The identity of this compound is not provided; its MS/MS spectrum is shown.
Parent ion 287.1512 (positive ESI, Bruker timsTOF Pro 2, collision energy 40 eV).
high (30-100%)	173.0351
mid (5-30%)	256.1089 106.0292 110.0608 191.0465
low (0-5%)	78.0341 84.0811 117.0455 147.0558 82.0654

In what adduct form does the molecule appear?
[M+H]+
In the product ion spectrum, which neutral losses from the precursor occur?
CH5N (methylamine) to 256.1089
Determine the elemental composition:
C15H18N4O2
Calc. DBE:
9
Give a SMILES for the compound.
c1(-c2ccncc2)cc(C(=O)N2CCCC2CNC)no1
